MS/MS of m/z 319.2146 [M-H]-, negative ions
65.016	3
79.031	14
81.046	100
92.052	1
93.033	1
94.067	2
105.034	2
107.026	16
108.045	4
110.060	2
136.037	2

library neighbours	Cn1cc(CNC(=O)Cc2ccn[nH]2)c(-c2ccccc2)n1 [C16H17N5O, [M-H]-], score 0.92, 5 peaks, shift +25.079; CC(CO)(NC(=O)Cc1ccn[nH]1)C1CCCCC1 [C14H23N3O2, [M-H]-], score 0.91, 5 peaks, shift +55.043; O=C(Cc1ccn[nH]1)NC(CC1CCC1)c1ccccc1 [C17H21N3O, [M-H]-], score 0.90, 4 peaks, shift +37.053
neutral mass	320.2212
formula	C17H28N4O2
groups	amide; alcohol; tertiary amine; pyrazole
smiles	CCN1CC2(CC(O)C(NC(=O)Cc3ccn[nH]3)C2)C1C(C)C
name	N-[(6R,7R)-2-ethyl-7-hydroxy-1-(propan-2-yl)-2-azaspiro[3.4]octan-6-yl]-2-(1H-pyrazol-5-yl)acetamide
instrument	Bruker timsTOF Pro 2
collision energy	60 eV
ccs	184.6
